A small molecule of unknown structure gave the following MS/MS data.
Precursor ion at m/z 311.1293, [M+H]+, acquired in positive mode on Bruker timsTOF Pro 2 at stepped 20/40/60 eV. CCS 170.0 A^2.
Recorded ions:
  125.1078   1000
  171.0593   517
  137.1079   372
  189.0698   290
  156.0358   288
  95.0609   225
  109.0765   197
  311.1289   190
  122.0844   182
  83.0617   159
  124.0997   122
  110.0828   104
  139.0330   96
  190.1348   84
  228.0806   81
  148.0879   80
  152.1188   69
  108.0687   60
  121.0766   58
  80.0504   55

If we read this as [M+H]+, the neutral should be 311.1293 - 1.0073 = 310.1220 Da.
Accurate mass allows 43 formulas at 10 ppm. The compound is C12H18N6O2S (+2.7 ppm, 7 rings plus double bonds).
Peak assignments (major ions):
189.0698 C7H13N2O2S+, loss of C5H6N4
171.0593 C7H11N2OS+, loss of C5H8N4O
139.0330 C6H7N2S+, loss of C6H12N4O2
125.1078 C7H13N2+, loss of C5H6N4O2S
124.0997 C7H12N2+, loss of C5H7N4O2S
122.0844 C7H10N2+, loss of C5H9N4O2S
110.0828 C6H10N2+, loss of C6H9N4O2S
109.0765 C6H9N2+, loss of C6H10N4O2S
83.0617 C4H7N2+, loss of C8H12N4O2S
Likely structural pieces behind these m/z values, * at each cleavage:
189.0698 *S(=O)(=O)c1ncc(C(C)C)n1C
125.1078 *c1ncc(C(C)C)n1C
124.0997 *c1ncc(C(C)C)n1C
122.0844 *c1ncc(C(C)C)n1C
Structure: CC(C)c1cnc(S(=O)(=O)Cc2nnnn2C2CC2)n1C (C12H18N6O2S).
